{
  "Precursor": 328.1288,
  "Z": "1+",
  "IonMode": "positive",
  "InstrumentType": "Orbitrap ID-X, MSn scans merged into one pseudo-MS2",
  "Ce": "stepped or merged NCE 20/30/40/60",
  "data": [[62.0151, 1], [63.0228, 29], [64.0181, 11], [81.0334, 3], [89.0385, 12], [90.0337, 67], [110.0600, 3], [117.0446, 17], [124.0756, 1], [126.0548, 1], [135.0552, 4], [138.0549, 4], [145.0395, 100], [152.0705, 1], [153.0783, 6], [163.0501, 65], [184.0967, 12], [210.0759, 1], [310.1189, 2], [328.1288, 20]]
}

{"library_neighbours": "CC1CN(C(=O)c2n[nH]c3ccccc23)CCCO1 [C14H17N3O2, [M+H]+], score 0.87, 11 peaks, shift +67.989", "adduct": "[M+H]+", "formula": "C17H17N3O4", "precursor_ion": "C17H18N3O4+", "smiles": "COc1cc(NC(=O)c2n[nH]c3ccccc23)cc(OC)c1OC"}
